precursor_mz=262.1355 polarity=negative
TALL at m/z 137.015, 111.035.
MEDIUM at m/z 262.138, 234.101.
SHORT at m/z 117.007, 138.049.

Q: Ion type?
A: [M-H]-
Q: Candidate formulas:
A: C17H17N3 (+2.0 ppm), C14H18FN3O (-2.3 ppm), C11H19F2N3O2 (-6.7 ppm), C12H23FNO2P (-8.6 ppm), C13H23ClFNO (-9.3 ppm); 9 CHNOPSFCl formulas within 10 ppm
Q: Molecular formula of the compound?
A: C14H18FN3O
Q: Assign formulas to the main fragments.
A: 234.101 C12H13FN3O-, 111.035 C5H4FN2-
Q: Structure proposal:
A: O=C(Nc1cncc(F)c1)N1CCC(C2CCC2)C1
Q: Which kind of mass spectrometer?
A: Bruker timsTOF Pro 2
Q: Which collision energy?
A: 40 eV
Q: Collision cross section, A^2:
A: 165.7
